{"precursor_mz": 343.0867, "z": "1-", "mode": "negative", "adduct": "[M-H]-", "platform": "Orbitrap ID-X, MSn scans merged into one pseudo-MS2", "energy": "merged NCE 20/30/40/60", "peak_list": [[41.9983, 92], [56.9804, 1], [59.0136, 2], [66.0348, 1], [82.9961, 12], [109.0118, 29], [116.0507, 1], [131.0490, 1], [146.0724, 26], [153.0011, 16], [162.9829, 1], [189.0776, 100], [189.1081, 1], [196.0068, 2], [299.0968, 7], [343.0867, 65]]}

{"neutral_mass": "344.0943", "precursor_ion": "C16H15N4O3S-", "fragments": "189.0776 C9H9N4O-; 109.0118 C6H5S-; 41.9983 CNO-", "diagnostic_ions": "41.9983 = cyanate", "formula": "C16H16N4O3S", "smiles": "c1nc2cc(C)nn2c(C)c1C(=O)NC(CC(=O)O)c1cccs1"}
